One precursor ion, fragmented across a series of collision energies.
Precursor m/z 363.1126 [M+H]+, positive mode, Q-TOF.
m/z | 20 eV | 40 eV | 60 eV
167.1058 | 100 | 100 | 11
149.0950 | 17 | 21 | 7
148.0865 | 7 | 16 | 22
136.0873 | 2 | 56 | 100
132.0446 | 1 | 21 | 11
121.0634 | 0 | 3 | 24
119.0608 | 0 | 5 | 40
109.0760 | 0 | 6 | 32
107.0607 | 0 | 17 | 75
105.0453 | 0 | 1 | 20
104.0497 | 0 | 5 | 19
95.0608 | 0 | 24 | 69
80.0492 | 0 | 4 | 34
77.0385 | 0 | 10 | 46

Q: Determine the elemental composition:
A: C16H18N4O4S
Q: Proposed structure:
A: Cn1cc(C2OCCC2NS(=O)(=O)Cc2noc3ccccc23)cn1
